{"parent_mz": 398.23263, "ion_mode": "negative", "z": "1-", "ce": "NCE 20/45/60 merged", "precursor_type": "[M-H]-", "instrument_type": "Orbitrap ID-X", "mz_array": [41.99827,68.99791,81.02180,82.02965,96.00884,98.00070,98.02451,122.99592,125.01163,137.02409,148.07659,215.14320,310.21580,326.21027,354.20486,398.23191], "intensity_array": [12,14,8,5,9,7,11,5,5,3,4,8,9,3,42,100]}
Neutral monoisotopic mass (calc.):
399.2410
Empirical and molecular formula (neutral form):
C24H33NO4
Peak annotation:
310.21580 C21H28NO-; 98.02451 C4H4NO2-; 96.00884 C4H2NO2-; 68.99791 C3HO2-; 41.99827 CNO-
Loss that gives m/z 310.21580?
C3H4O3
Diagnostic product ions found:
41.99827 = cyanate
Which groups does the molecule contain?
lactam; ketone; alcohol
Name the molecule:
Altersetin
Molecular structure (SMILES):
CC=CC=CC1C=CC2CC(C)CCC2C1(C)C(O)=C1C(=O)NC(C(C)O)C1=O
